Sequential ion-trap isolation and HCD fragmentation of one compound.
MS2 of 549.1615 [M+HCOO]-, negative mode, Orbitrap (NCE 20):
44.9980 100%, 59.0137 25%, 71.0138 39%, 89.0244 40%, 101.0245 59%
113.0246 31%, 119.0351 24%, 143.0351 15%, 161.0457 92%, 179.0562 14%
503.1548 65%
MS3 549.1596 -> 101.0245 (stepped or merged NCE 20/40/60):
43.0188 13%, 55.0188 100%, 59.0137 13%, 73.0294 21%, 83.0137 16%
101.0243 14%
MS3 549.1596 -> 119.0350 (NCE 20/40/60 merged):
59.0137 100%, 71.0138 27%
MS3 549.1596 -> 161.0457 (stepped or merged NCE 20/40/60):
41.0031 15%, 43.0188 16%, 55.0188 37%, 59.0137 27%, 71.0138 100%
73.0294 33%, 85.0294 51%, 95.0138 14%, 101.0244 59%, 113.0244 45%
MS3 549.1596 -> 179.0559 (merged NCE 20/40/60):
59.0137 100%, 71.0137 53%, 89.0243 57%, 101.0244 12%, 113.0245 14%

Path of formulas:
C26H29O13- -(C22H24O10)-> C4H5O3-
C26H29O13- -(C22H22O9)-> C4H7O4-
C26H29O13- -(C20H20O8)-> C6H9O5-
C26H29O13- -(C20H18O7)-> C6H11O6-
Formula: C25H28O11
Np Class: Shikimates and Phenylpropanoids; Lignans; Neolignans
Smiles: COc1cc(C(O)CCOC2OC(CO)C(O)C(O)C2O)cc2cc(-c3ccc4c(c3)OCO4)oc12
